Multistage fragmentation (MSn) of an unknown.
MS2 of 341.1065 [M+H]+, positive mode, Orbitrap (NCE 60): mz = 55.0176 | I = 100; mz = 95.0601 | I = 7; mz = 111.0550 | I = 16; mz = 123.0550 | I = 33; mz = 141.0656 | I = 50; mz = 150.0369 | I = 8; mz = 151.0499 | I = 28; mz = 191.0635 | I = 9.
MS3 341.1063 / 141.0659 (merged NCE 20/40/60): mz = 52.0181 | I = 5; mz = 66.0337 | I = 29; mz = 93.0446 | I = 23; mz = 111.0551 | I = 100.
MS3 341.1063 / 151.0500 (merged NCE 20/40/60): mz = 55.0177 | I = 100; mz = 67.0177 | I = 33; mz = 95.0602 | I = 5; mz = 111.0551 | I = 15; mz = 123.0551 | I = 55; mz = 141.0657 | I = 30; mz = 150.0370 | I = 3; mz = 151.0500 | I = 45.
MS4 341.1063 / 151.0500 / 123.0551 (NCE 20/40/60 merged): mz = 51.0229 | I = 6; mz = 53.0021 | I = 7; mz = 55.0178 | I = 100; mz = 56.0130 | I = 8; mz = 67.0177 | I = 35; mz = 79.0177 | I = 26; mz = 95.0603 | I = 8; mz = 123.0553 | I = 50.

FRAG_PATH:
C17H17N4O2S+, minus C10H10N2S gives C7H7N2O2+, minus CO gives C6H7N2O+
Formula: C17H16N4O2S
Smiles: Cc1cc(=O)n(CC(=O)Nc2ccccc2-c2csc(C)n2)cn1
